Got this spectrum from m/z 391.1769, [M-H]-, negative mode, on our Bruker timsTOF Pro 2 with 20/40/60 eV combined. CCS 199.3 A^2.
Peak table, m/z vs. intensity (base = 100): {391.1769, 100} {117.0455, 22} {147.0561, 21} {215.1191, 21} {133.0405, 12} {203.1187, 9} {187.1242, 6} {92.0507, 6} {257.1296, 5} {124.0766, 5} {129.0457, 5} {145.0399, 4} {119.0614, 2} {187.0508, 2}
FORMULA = C22H24N4O3
SMILES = O=C1CN(C(=O)CN2CCCC(C(=O)Nc3ccccc3)C2)c2ccccc2N1
